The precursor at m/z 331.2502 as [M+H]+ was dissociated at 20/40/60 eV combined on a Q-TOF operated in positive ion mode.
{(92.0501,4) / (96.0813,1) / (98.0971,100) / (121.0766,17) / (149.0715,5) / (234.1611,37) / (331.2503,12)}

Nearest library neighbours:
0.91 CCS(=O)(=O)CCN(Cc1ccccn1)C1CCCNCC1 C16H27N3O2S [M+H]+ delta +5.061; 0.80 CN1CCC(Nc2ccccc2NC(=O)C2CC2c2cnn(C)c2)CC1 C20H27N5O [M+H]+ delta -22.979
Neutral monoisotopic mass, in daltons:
330.2420
Formula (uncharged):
C19H30N4O
Which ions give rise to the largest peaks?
234.1611 C13H20N3O+; 149.0715 C8H9N2O+; 121.0766 C7H9N2+; 98.0971 C6H12N+; 92.0501 C6H6N+
Please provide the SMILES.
O=C(CN(Cc1ccccn1)C1CCCNCC1)NCC1CCC1
